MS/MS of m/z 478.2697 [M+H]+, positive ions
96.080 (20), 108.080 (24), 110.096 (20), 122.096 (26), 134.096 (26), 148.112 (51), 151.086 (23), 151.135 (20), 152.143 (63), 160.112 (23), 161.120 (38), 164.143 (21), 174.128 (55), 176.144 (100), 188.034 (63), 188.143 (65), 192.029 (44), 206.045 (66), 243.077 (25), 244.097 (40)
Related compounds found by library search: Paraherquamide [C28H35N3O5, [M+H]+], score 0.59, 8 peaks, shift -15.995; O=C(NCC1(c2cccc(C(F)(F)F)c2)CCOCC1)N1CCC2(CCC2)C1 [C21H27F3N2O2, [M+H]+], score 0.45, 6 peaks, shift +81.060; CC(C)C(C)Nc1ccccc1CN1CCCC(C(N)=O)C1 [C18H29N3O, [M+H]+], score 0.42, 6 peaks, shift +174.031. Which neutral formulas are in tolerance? C28H35N3O4 (-0.7 ppm), C21H40F4NO4P (-1.4 ppm), C29H36FN3S (+2.2 ppm), C16H39N5O11 (-4.6 ppm); 62 CHNOPSFCl formulas within 5 ppm. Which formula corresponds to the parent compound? C28H35N3O4. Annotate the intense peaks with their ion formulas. 188.143 C13H18N+, 188.034 C10H6NO3+, 176.144 C12H18N+, 174.128 C12H16N+, 152.143 C10H18N+. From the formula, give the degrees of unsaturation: 13. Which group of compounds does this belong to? Organoheterocyclic compounds > Benzopyrans > 1-benzopyrans. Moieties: lactam; ketone; tertiary amine; benzene ring; piperidine; piperazine; pyrrolidine. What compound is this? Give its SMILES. CC1CCN2CC34CC5(C(=O)Nc6c5ccc5c6C(=O)CC(C)(C)O5)C(C)(C)C3CC12C(=O)N4C. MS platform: Orbitrap ID-X. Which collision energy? NCE 75%.
